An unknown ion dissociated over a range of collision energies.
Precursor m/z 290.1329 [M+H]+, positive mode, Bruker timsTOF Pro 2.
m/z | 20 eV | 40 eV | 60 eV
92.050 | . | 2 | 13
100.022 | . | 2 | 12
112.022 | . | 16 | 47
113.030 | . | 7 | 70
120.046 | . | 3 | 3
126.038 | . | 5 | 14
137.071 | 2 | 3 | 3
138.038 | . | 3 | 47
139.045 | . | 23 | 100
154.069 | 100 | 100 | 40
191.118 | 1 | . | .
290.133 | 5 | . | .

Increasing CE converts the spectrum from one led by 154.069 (C8H12NS+) to one led by 139.045 (C7H9NS+).
Question: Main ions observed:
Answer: 154.069 C8H12NS+, 139.045 C7H9NS+, 138.038 C7H8NS+, 126.038 C6H8NS+, 100.022 C4H6NS+, 92.050 C6H6N+
Question: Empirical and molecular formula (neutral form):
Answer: C15H19N3OS
Question: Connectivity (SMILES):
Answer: CCC(C)(NC(=O)c1ccc(C)nc1)c1nc(C)cs1
